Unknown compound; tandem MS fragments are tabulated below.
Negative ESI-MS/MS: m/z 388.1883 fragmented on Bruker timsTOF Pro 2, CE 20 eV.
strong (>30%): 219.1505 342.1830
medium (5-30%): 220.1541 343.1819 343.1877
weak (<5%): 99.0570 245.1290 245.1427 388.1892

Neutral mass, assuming [M+HCOO]-: 388.1883 - 44.9982 = 343.1901 Da.
Accurate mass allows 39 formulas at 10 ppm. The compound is C19H25N3O3 (+1.5 ppm, 9 rings plus double bonds).
How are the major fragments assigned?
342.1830 C19H24N3O3-, loss of formic acid from the adduct (CH2O2)
245.1290 C14H17N2O2-, loss of C6H9NO3
219.1505 C13H19N2O-, loss of C7H7NO4
Substructure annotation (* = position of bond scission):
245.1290 *C(=O)NCC(=O)NC(C)C(C)(C)c1ccccc1
219.1505 *NCC(=O)NC(C)C(C)(C)c1ccccc1
The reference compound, N(CC(=O)NC(C)C(C)(C)c1ccccc1)C(=O)NCc1ccco1, has the formula C19H25N3O3.
